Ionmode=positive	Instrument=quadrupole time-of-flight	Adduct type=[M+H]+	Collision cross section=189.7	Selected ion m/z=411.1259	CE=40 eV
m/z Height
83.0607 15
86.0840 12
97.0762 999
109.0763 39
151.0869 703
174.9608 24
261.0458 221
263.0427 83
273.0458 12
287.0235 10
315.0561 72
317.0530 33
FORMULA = C18H23ClN4O3S
SMILES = Cc1cc(C)n(CCC(=O)N2CCN(S(=O)(=O)c3ccc(Cl)cc3)CC2)n1
